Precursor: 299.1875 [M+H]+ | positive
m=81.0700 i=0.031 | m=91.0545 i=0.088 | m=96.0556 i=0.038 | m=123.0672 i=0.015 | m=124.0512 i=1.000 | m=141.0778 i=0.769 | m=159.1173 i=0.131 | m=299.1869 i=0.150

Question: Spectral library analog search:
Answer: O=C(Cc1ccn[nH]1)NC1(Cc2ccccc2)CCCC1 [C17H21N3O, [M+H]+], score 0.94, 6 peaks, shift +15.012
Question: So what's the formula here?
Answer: C17H22N4O
Question: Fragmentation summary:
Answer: 159.1173 C12H15+, 141.0778 C5H9N4O+, 124.0512 C5H6N3O+
Question: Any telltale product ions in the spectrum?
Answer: 91.0545 = benzyl/tropylium
Question: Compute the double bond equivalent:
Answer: 9
Question: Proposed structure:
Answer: O=C(CCc1nnc[nH]1)NC1(Cc2ccccc2)CCCC1
Question: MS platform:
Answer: Bruker timsTOF Pro 2
Question: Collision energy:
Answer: 20 eV
Question: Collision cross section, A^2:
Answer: 174.3
